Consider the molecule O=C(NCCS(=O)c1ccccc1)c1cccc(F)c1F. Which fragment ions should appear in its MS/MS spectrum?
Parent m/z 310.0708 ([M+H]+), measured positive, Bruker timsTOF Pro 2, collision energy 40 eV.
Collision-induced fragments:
strong (>30%): 141.015 [C7H3F2O+] 184.058 [C9H8F2NO+]
medium (5-30%): 113.020 [C6H3F2+]
